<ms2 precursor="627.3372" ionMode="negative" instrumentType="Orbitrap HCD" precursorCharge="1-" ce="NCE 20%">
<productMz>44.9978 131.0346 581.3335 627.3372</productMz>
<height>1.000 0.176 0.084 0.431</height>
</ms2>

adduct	[M+HCOO]-
neutral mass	582.3404
formula	C31H50O10
fragments	581.3335 C31H49O10-; 131.0346 C5H7O4-; 44.9978 CHO2-
class	Prenol lipids / Terpene glycosides
smiles	CC1(C)C(OC2OC(CO)C(O)C2O)CCC2(C)C3CC(OC4OC(C)C(O)C(O)C4O)C(C)(C=C)C=C3CCC12
